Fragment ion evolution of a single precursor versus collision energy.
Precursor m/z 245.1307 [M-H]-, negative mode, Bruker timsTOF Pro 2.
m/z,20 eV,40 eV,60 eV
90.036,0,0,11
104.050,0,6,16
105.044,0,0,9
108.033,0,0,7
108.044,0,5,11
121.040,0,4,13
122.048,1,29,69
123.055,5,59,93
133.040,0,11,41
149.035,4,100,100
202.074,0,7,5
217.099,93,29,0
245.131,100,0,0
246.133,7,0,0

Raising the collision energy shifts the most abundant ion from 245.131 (C14H17N2O2-) to 149.035 (C7H5N2O2-).
Q: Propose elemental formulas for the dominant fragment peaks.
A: 217.099 C12H13N2O2-, 149.035 C7H5N2O2-, 133.040 C7H5N2O-, 123.055 C6H7N2O-, 122.048 C6H6N2O-, 121.040 C6H5N2O-, 108.044 C6H6NO-, 104.050 C7H6N-
Q: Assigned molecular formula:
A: C14H18N2O2
Q: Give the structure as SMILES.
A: C=CCC1(C(=O)Nc2ccc(C)nc2O)CCC1
